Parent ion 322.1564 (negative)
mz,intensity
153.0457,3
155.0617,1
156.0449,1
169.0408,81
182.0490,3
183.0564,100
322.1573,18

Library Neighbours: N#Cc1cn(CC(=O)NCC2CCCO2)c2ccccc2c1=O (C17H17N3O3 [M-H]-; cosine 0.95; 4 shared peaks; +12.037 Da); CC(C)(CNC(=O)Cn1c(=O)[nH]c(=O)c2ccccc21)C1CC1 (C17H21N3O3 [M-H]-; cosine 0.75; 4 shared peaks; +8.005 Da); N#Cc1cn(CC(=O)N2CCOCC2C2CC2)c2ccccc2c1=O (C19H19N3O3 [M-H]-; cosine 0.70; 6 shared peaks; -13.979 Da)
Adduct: [M-H]-
Neutral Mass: 323.1634
Candidate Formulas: C19H21N3O2 (+0.9 ppm), C17H26NO3P (-4.2 ppm), C15H27ClFNO3 (-8.3 ppm); 29 CHNOPSFCl formulas within 10 ppm
Formula: C19H21N3O2
Rdbe: 11
Smiles: CC1CCC(NC(=O)Cn2cc(C#N)c(=O)c3ccccc32)CC1
Instrument: Bruker timsTOF Pro 2
Collision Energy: 20/40/60 eV combined
Ccs: 194.1
